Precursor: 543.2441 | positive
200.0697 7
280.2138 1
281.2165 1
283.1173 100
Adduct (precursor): [2M+Na]+. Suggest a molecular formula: C13H16N4O2. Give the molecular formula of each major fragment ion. 283.1173 C13H16N4NaO2+. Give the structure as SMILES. O=C(C)N(C)Cc1cn(-c2ccc(OC)cc2)nn1. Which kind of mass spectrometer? Bruker timsTOF Pro 2. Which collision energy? 40 eV. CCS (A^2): 234.6.
